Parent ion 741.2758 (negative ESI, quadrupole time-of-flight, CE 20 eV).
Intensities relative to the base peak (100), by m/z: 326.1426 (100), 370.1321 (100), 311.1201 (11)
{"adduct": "[2M-H]-", "fragments": "370.1321 C17H24NO6S-, 326.1426 C16H24NO4S-", "formula": "C17H25NO6S", "rdbe": "6", "groups": "carboxylic acid; methoxy; sulfonamide; benzene ring", "smiles": "COc1ccc(CC(=O)O)cc1S(=O)(=O)N(C)C1CCC(OC)CC1"}
